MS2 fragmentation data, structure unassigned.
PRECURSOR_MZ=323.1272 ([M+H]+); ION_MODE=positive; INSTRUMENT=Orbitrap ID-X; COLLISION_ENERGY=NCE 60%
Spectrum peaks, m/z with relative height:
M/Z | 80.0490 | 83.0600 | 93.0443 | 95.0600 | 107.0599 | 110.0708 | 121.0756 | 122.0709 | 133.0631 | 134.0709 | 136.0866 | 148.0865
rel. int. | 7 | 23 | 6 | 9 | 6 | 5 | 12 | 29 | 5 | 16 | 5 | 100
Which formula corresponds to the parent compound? C13H18N6O2S
Report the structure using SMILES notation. Cc1ccc(N2CC(N(C)S(=O)(=O)c3nccn3C)C2)nn1
What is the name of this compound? N,1-dimethyl-N-[1-(6-methylpyridazin-3-yl)azetidin-3-yl]-1H-imidazole-2-sulfonamide
